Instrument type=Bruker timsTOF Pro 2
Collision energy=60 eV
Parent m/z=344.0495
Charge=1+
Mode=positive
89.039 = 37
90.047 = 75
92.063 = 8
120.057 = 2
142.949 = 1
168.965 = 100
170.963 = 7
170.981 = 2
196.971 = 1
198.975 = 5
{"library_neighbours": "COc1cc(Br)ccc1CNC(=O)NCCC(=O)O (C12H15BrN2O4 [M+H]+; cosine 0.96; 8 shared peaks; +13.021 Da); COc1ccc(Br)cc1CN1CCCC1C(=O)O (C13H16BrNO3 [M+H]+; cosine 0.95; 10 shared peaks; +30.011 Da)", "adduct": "[M+H]+", "formula": "C14H18BrNO4", "fragments": "198.975 C8H8BrO+; 168.965 C7H6Br+; 92.063 C7H8+; 90.047 C7H6+; 89.039 C7H5+", "smiles": "COc1ccc(Br)cc1CNC(=O)CCCCC(=O)O", "name": "5-{[(5-bromo-2-methoxyphenyl)methyl]carbamoyl}pentanoic acid"}
